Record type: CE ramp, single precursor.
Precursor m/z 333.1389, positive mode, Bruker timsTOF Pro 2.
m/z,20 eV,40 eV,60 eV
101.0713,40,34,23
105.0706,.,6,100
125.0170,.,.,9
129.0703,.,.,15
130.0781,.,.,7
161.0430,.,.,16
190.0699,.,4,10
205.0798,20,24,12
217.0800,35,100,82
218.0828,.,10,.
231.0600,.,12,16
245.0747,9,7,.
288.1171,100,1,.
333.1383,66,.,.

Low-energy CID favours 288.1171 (C15H18N3OS+), whereas high-energy CID favours 105.0706 (C8H9+).
{"adduct": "[M+H]+", "fragments": "288.1171 C15H18N3OS+; 231.0600 C12H11N2OS+; 217.0800 C12H13N2S+; 205.0798 C11H13N2S+; 105.0706 C8H9+; 101.0713 C4H9N2O+", "formula": "C16H20N4O2S", "smiles": "Cc1cccc(Cc2cnc(NC(=O)CN(C)CC(N)=O)s2)c1", "name": "2-{methyl[({5-[(3-methylphenyl)methyl]-1,3-thiazol-2-yl}carbamoyl)methyl]amino}acetamide"}
